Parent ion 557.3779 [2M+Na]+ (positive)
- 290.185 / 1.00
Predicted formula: C14H25N3O2
Which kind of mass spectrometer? Bruker timsTOF Pro 2
CE: 20 eV
Collision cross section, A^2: 233.8
